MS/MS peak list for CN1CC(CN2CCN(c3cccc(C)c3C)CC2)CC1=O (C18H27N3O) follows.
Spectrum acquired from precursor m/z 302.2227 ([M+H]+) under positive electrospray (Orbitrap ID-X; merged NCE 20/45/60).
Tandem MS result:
Mz 44.049 Int 5
Mz 58.065 Int 5
Mz 70.065 Int 5
Mz 112.075 Int 25
Mz 133.088 Int 16
Mz 148.112 Int 19
Mz 188.131 Int 9
Mz 302.223 Int 100
